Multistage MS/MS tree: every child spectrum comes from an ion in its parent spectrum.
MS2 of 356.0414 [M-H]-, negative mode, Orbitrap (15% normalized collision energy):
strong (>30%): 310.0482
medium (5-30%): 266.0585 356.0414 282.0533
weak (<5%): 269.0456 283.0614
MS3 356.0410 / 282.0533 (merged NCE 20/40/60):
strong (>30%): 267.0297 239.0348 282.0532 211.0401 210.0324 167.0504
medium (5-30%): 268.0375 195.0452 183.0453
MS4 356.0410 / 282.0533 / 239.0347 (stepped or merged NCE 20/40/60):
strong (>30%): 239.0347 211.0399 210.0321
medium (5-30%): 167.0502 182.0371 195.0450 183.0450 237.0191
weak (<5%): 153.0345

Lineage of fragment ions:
C17H10NO8-, minus CNO3 gives C16H10O5-, minus C2H3O gives C14H7O4-
formula	C17H11NO8
smiles	COc1cc(O)cc2c1cc([N+](=O)[O-])c1c(C(=O)O)cc3c(c12)OCO3
name	Aristolochic acid d
